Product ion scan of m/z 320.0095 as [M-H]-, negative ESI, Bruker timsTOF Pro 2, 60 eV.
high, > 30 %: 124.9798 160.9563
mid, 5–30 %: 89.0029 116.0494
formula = C12H13Cl2NO5
smiles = C(=O)(O)C(COC)NC(=O)COc1ccc(Cl)cc1Cl
name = 2-[2-(2,4-dichlorophenoxy)acetamido]-3-methoxypropanoic acid
